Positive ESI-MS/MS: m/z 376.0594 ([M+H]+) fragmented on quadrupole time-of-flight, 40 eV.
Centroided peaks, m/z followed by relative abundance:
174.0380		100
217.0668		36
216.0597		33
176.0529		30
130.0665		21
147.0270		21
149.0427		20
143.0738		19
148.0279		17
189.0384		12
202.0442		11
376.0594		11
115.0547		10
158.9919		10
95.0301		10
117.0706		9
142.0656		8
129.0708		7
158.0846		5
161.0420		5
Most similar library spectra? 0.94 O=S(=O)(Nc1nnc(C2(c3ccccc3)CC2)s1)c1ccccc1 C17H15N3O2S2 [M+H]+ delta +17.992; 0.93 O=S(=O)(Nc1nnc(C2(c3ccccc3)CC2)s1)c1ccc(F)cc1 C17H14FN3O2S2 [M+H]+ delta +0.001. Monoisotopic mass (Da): 375.0511. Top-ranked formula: C17H14FN3O2S2. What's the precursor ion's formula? C17H15FN3O2S2+. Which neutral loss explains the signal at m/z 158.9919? C11H11N3S. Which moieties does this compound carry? sulfonamide, benzene ring, aryl fluoride. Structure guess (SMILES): O=S(=O)(Nc1nnc(C2(c3ccccc3)CC2)s1)c1ccccc1F.
